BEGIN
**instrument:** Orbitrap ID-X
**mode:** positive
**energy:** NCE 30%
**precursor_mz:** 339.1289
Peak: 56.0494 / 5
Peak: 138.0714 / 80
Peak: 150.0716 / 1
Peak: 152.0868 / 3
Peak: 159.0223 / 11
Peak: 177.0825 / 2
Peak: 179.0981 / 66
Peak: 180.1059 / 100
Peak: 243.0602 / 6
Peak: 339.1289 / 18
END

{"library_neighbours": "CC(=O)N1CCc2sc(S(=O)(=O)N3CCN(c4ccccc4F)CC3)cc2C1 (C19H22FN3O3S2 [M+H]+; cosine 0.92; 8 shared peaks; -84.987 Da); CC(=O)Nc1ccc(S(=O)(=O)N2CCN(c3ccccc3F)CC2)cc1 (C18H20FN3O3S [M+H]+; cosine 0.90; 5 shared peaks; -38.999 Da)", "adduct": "[M+H]+", "formula": "C15H19FN4O2S", "smiles": "Cc1nn(C)cc1S(=O)(=O)N1CCN(c2ccccc2F)CC1"}
